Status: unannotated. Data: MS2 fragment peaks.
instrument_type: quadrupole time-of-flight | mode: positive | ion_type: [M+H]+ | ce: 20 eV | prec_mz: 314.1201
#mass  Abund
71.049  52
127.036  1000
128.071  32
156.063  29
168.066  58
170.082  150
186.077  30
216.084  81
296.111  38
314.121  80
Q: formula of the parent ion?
C15H18F2NO4+
Which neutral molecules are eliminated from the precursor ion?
H2O (water) to 296.111
Assigned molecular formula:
C15H17F2NO4
What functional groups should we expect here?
carboxylic acid, amide, benzene ring, aryl fluoride
Structure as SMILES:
C(=O)(O)CCN(Cc1ccc(F)c(F)c1)C(=O)C1CCCO1
